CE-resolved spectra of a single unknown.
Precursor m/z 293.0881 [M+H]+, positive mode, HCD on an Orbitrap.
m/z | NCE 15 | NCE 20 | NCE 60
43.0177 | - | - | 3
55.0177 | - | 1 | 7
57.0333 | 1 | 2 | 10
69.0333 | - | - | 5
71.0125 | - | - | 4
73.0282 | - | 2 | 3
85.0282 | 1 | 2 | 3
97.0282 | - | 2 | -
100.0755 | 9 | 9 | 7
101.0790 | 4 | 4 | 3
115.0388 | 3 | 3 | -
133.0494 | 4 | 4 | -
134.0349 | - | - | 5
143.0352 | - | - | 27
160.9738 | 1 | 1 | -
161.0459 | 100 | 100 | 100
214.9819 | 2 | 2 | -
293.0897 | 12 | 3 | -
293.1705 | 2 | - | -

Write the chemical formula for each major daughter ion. 161.0459 C7H5N4O+; 143.0352 C7H3N4+; 57.0333 C3H5O+. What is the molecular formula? C12H12N4O5. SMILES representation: N#Cc1cn(C2OC(CO)C(O)C2O)c2nc[nH]c(=O)c12. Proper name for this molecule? Jaspamycin.
